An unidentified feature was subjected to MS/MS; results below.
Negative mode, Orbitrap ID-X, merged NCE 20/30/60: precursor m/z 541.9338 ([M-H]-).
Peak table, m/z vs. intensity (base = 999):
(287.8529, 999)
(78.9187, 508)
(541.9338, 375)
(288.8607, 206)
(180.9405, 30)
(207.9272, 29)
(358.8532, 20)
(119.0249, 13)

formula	C22H15Br2N3O4
groups	amide; phenol; benzene ring; aryl bromide
smiles	O=C(NCc1ccc(Oc2ccccc2)cc1)c1nc(-c2cc(Br)c(O)c(Br)c2)no1
